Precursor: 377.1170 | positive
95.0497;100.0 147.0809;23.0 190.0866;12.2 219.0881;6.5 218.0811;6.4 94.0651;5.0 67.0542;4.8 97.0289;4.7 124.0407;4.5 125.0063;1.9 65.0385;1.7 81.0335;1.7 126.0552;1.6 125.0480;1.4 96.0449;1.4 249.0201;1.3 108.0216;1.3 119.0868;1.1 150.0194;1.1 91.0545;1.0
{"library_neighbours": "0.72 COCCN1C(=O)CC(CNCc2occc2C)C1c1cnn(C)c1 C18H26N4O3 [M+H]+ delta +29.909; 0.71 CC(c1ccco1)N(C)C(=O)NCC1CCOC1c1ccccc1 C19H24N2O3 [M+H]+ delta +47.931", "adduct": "[M+H]+", "formula": "C18H20N2O5S", "fragments": "219.0881 C12H13NO3+, 218.0811 C12H12NO3+, 190.0866 C11H12NO2+, 124.0407 C6H6NO2+, 97.0289 C5H5O2+, 95.0497 C6H7O+, 94.0651 C6H8N+, 67.0542 C5H7+", "groups": "amide; sulfone; benzene ring; furan", "smiles": "NC(=O)C1CCCC1NC(=O)c1ccc(CS(=O)(=O)c2ccccc2)o1", "instrument": "Bruker timsTOF Pro 2", "collision_energy": "40 eV", "ccs": "187.9"}
